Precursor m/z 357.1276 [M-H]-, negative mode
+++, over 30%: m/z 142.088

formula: C19H22N2O3S
smiles: CC1CCC(C(=O)O)CN1C(=O)Cc1csc(Cc2ccccc2)n1
instrument: Bruker timsTOF Pro 2
collision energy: 60 eV
ccs: 196.4
